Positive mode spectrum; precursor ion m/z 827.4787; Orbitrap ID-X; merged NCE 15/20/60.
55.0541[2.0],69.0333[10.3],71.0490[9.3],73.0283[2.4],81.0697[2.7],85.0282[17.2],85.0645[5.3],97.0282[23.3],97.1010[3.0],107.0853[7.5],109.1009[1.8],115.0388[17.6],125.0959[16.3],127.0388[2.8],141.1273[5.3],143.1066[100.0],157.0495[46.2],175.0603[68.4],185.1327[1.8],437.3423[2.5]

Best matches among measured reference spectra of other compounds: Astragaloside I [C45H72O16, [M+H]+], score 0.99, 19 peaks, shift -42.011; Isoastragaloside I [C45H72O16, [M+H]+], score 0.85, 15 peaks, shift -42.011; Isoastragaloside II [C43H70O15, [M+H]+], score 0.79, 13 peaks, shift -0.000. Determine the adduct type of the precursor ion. [M+H]+. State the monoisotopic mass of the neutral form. 826.4715. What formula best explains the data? C43H70O15. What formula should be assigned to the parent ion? C43H71O15+. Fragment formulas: 175.0603 C7H11O5+, 157.0495 C7H9O4+, 143.1066 C8H15O2+, 125.0959 C8H13O+, 115.0388 C5H7O3+, 97.0282 C5H5O2+, 85.0282 C4H5O2+, 69.0333 C4H5O+. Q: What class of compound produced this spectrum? Steroids and steroid derivatives / Steroidal glycosides. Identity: Astragaloside II. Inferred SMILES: C1(OC2CC3C4(C)CC(O)C(C5(C)CCC(C(C)(C)O)O5)C4(C)CCC34CC43CCC(OC4OCC(O)C(O)C4OC(C)=O)C(C)(C)C23)OC(CO)C(O)C(O)C1O. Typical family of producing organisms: Fabaceae.
